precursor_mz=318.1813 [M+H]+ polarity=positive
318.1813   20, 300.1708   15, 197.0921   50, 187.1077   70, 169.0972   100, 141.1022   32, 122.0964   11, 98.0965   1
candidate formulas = C17H23N3O3 (+0.3 ppm), C10H23N9OS (-1.9 ppm), C12H23F4N3O2 (+4.4 ppm); 13 CHNOPSFCl formulas within 5 ppm
formula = C17H23N3O3
neutral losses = H2O (water) to 300.1708
smiles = CCC1(CC)NC(=O)N(CC(=O)Nc2cc(C)cc(C)c2)C1=O
name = 2-(4,4-diethyl-2,5-dioxoimidazolidin-1-yl)-N-(3,5-dimethylphenyl)acetamide
instrument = Orbitrap ID-X
collision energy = NCE 20%
